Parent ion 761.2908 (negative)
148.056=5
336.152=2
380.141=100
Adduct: [2M-H]-
Formula: C21H20FN3O3
Fragments: 380.141 C21H19FN3O3-; 148.056 C9H7FN-
Groups: amide, carbamate, benzene ring, indole, aryl fluoride
Smiles: Cc1c(F)ccc2[nH]c(C(=O)NC(C)c3cccc(N4CCOC4=O)c3)cc12
Instrument: Bruker timsTOF Pro 2
Collision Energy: stepped 20/40/60 eV
Ccs: 256.2
